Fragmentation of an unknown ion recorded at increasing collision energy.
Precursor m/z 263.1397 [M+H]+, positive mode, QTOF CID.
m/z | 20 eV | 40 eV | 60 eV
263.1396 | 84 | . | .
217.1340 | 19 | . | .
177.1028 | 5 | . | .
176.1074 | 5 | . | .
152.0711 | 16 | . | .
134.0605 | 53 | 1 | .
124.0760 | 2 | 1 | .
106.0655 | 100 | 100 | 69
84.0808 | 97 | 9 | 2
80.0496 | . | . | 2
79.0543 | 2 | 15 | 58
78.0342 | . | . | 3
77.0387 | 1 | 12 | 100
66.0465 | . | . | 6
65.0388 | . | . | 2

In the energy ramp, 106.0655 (C7H8N+) starts as the base peak and 77.0387 (C6H5+) ends as it.
Formula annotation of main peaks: 217.1340 C13H17N2O+, 134.0605 C8H8NO+, 106.0655 C7H8N+, 84.0808 C5H10N+, 77.0387 C6H5+
Anyone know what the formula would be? C14H18N2O3
Please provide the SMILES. CCc1ccnc(C(=O)N(C2CC2)C(C)C(=O)O)c1
